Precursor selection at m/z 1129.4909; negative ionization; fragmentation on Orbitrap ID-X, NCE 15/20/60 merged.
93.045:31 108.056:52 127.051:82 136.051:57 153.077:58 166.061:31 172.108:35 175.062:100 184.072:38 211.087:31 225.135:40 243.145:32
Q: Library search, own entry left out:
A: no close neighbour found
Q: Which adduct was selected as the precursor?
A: [M+HCOO]-
Q: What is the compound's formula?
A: C51H68N14O11S
Q: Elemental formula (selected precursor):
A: C52H69N14O13S-
Q: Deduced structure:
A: CSCCC(NC(=O)C(Cc1ccccc1)NC(=O)C(Cc1cnc[nH]1)NC(=O)CNC(=O)C(NC(=O)C(C)NC(=O)C(Cc1c[nH]c2ccccc12)NC(=O)C(CCC(N)=O)NC(=O)C1CCC(=O)N1)C(C)C)C(N)=O
Q: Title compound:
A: litorin
Q: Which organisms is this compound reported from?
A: Litoria aurea
